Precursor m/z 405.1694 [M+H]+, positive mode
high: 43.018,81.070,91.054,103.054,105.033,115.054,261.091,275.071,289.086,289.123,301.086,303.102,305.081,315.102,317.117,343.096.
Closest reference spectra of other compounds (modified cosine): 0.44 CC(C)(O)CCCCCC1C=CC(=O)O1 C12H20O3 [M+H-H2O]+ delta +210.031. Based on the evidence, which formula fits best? C25H24O5. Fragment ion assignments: 343.096 C22H15O4+; 317.117 C21H17O3+; 315.102 C21H15O3+; 289.123 C20H17O2+; 289.086 C19H13O3+; 275.071 C18H11O3+; 261.091 C18H13O2+; 105.033 C7H5O+. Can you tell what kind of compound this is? Neoflavonoids / Prenylated neoflavonoids. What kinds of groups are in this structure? ketone; phenol; benzene ring. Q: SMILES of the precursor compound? CCC(C)C(=O)c1c2c(c3oc(=O)cc(-c4ccccc4)c3c1O)C=CC(C)(C)O2. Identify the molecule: MAB5. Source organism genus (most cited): Mammea. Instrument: Orbitrap ID-X. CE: NCE 60.
